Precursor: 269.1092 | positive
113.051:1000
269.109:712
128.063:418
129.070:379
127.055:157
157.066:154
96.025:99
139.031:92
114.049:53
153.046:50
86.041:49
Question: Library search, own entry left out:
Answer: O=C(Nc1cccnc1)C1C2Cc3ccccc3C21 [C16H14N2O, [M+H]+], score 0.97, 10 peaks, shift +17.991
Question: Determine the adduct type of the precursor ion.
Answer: [M+H]+
Question: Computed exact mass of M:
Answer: 268.1012
Question: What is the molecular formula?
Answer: C16H13FN2O
Question: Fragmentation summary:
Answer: 157.066 C11H9O+; 129.070 C10H9+; 113.051 C5H6FN2+
Question: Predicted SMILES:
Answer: O=C(Nc1cncc(F)c1)C1C2Cc3ccccc3C21
Question: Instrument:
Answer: Bruker timsTOF Pro 2
Question: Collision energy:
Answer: stepped 20/40/60 eV
Question: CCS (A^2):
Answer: 171.0
